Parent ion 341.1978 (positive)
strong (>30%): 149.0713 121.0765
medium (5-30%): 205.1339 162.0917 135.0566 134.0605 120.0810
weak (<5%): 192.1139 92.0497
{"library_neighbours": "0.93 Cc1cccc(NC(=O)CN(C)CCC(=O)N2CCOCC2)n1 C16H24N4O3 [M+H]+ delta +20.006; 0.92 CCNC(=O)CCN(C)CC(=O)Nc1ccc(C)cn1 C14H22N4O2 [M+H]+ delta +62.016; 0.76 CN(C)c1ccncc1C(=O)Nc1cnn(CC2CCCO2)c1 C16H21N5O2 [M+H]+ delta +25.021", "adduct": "[M+H]+", "formula": "C19H24N4O2", "fragments": "162.0917 C10H12NO+, 149.0713 C8H9N2O+, 134.0605 C8H8NO+, 121.0765 C7H9N2+, 120.0810 C8H10N+", "rdbe": "10", "smiles": "Cc1ccc(NC(=O)CN(C)CCC(=O)Nc2ccccc2C)nc1", "instrument": "Bruker timsTOF Pro 2", "collision_energy": "40 eV", "ccs": "182.5"}
